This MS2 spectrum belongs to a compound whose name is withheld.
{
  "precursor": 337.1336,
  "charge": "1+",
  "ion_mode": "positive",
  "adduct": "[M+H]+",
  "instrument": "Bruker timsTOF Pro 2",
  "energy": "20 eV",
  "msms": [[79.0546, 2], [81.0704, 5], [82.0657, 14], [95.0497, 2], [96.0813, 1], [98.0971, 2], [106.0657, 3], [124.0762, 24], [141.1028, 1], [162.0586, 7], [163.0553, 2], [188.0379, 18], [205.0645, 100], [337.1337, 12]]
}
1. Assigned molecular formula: C15H20N4O3S
2. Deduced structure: Cc1ccc(-c2noc(N3CCC(CS(N)(=O)=O)CC3)n2)cc1
